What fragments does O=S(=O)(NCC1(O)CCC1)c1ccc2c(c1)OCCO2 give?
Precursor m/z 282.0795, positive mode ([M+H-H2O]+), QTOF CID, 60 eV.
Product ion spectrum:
77.0397 0.06 "C6H5+"
79.0189 0.18 "C5H3O+"
107.0135 1.00 "C6H3O2+"
135.0442 0.08 "C8H7O2+"
